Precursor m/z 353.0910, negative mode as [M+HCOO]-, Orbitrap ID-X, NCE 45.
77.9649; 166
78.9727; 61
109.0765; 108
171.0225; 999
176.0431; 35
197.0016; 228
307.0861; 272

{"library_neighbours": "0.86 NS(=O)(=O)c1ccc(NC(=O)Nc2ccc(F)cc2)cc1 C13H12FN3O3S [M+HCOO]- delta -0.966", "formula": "C13H16N4O3S", "neutral_losses": "CH2O2 (formic acid from the adduct) to 307.0861", "groups": "amide; sulfonamide; benzene ring; pyrazole", "smiles": "CCn1ncc(C(=O)Nc2ccc(S(N)(=O)=O)cc2)c1C"}
